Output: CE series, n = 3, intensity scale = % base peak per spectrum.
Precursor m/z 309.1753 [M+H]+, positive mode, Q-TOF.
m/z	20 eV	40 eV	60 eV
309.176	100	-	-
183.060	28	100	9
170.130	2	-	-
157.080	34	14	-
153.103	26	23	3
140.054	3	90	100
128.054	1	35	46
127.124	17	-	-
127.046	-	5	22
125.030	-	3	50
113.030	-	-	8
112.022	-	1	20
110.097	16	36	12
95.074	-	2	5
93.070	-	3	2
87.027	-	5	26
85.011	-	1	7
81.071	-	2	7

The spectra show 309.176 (C15H25N4OS+) as the strongest signal at low energy, with 140.054 (C7H10NS+) taking its place at high energy.
Chemical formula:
C15H24N4OS
What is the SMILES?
CCc1cnc(CCNC(=O)NC2CC23CCNCC3)s1
What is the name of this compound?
3-{6-azaspiro[2.5]octan-1-yl}-1-[2-(5-ethyl-1,3-thiazol-2-yl)ethyl]urea
